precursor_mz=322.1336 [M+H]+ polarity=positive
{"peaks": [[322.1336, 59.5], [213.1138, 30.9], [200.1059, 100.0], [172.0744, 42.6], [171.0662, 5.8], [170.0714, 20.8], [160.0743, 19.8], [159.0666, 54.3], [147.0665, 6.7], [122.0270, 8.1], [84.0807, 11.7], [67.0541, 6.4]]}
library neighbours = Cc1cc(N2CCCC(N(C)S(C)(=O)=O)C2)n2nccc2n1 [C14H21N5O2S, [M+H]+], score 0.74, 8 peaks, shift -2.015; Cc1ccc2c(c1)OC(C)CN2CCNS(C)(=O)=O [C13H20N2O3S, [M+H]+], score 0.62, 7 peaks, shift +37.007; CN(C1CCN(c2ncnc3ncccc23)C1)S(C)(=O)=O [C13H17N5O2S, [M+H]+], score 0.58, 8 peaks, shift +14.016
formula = C14H19N5O2S
precursor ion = C14H20N5O2S+
fragments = 213.1138 C12H13N4+; 172.0744 C9H8N4+; 170.0714 C10H8N3+; 160.0743 C8H8N4+; 159.0666 C8H7N4+
name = N-methyl-N-(1-{pyrido[3,4-d]pyrimidin-4-yl}piperidin-3-yl)methanesulfonamide
smiles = CN(C1CCCN(c2ncnc3cnccc23)C1)S(C)(=O)=O
instrument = Orbitrap ID-X
collision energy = 45% (normalized)
